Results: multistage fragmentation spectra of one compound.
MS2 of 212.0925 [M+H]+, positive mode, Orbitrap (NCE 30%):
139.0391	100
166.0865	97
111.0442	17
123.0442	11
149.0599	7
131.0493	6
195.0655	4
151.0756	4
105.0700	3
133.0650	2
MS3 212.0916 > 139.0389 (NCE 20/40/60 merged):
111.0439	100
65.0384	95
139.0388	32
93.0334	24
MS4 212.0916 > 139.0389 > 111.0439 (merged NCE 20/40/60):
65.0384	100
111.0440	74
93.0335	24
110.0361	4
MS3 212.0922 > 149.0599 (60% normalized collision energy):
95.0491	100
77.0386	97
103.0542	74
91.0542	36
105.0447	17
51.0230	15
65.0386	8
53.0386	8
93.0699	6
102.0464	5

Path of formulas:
C10H14NO4+ -(CH5NO2)-> C9H9O2+
1. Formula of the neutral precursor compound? C10H13NO4
2. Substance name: methyldopa
3. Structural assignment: CC(N)(Cc1ccc(O)c(O)c1)C(=O)O
